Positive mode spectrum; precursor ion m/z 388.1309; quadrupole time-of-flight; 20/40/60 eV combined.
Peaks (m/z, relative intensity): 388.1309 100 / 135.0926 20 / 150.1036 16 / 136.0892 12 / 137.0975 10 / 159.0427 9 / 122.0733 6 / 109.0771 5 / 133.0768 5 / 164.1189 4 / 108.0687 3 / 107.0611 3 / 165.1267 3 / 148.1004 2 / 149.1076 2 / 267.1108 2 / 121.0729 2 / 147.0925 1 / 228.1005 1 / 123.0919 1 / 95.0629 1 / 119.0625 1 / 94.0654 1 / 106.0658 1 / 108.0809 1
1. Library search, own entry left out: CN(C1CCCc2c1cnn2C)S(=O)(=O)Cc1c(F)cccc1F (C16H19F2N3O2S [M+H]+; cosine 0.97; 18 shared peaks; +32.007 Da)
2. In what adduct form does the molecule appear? [M+H]+
3. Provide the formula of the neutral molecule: C17H20F3N3O2S
4. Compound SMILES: c1c(CS(=O)(=O)N(C)C2CCCc3c2cnn3C)cccc1C(F)(F)F
